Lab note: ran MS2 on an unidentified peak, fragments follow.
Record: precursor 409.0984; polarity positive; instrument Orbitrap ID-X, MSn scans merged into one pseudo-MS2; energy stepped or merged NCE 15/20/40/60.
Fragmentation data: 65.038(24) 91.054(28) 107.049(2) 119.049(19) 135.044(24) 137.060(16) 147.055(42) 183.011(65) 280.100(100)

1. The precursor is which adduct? [M+H]+
2. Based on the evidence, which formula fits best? C19H21ClN2O4S
3. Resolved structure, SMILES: O=S(=O)(c1ccc2c(c1)CCO2)N1CCC(COc2ccncc2Cl)CC1
